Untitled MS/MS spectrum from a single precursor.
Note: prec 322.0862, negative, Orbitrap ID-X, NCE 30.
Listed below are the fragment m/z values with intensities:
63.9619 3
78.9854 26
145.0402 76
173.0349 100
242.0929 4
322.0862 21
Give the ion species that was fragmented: [M-H]-
Proposed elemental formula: C14H17N3O4S
Enter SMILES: CS(=O)(=O)C1CCN(C(=O)Cn2c(=O)[nH]c3ccccc32)C1
